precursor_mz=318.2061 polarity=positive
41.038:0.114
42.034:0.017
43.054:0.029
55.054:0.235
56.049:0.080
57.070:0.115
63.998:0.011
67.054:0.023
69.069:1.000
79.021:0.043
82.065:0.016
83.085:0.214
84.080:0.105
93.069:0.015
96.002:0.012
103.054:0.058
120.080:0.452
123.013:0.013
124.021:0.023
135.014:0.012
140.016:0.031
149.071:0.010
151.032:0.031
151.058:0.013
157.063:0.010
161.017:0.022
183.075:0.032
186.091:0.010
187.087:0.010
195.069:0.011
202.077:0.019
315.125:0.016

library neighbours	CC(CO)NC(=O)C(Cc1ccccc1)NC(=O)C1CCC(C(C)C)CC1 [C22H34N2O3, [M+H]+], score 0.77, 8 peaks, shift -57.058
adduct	[M+H]+
formula	C19H27NO3
fragments	120.080 C8H10N+, 84.080 C5H10N+, 83.085 C6H11+, 69.069 C5H9+, 57.070 C4H9+, 56.049 C3H6N+, 55.054 C4H7+, 41.038 C3H5+
class	Amino acids, peptides, and analogues
name	nateglinide
smiles	C1(C(C)C)CCC(C(=O)NC(Cc2ccccc2)C(=O)O)CC1
instrument	Orbitrap ID-X
collision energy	60% (normalized)
